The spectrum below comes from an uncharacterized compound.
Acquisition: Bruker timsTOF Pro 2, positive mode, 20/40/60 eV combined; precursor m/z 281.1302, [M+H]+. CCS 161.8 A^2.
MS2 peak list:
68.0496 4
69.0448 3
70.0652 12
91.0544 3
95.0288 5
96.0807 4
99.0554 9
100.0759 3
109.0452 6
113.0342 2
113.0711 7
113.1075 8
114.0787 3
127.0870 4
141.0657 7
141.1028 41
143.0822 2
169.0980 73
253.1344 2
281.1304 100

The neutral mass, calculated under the [M+H]+ assumption, is 281.1302 - 1.0073 = 280.1229 Da.
Elemental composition C14H17FN2O3 (+2.2 ppm, RDBE 7), picked from 25 formulas within 10 ppm.
Fragment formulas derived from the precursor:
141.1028 C7H13N2O+, loss of C7H5FO2
141.0657 C6H9N2O2+, loss of C8H9FO
113.1075 C6H13N2+, loss of C8H5FO3
113.0711 C5H9N2O+, loss of C9H9FO2
109.0452 C7H6F+, loss of C7H12N2O3; fluorobenzyl
99.0554 C4H7N2O+, loss of C10H11FO2
70.0652 C4H8N+, loss of C10H10FNO3
Suggested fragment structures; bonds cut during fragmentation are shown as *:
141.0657 *N1CCN(CC)C(=O)C1=O
70.0652 *CCN(*)CC
Final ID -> CCN1CCN(CCOc2ccc(F)cc2)C(=O)C1=O | C14H17FN2O3
